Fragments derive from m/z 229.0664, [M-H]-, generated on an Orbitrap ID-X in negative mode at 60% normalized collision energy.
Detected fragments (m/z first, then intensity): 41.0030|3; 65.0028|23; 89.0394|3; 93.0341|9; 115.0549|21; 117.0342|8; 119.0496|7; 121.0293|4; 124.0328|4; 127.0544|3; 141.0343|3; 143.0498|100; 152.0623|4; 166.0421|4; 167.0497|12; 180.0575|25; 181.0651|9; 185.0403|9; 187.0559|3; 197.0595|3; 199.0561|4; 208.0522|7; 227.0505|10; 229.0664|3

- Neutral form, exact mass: 230.0743
- Which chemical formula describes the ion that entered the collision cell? C14H10FO2-
- Which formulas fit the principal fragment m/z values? 181.0651 C13H9O-; 119.0496 C8H7O-; 117.0342 C8H5O-; 93.0341 C6H5O-; 89.0394 C7H5-
- What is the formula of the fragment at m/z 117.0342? C8H5O-
- How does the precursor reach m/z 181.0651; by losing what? CHFO
- Formula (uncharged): C14H11FO2
- Ring/double-bond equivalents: 9
- Functional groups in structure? phenol; benzene ring; aryl fluoride
- What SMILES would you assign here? Oc1ccc(C=Cc2cc(O)cc(F)c2)cc1
